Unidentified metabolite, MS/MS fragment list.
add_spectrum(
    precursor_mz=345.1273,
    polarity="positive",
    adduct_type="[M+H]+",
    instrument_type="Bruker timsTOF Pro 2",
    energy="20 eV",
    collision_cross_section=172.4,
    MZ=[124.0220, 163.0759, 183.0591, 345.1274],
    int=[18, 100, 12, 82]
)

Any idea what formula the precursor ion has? C18H21N2O3S+. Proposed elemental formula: C18H20N2O3S. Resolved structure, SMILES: CC(C)(NC(=O)CSCc1ccncc1)c1ccc2c(c1)OCO2.
